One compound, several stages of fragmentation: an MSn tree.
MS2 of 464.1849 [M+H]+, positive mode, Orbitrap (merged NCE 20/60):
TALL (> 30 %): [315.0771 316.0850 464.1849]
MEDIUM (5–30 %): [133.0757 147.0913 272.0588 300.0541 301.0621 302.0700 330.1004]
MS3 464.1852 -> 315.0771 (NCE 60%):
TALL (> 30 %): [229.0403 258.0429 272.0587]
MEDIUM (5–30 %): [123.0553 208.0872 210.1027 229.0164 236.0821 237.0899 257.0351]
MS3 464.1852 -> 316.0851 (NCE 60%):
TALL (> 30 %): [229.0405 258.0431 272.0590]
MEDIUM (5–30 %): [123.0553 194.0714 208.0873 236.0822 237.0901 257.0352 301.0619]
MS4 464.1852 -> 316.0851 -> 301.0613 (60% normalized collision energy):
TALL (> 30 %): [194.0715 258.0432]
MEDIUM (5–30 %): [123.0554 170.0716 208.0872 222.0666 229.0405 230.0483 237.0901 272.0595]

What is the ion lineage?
C25H27ClN5O2+ -(C9H13N2)-> C16H14ClN3O2+
C25H27ClN5O2+ -(C9H12N2)-> C16H15ClN3O2+ -(CH3)-> C15H12ClN3O2+
FORMULA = C25H26ClN5O2
SMILES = COc1cc(OC)c(-c2cn3ccc(N4CCC(NCc5ccncc5)C4)cc3n2)cc1Cl
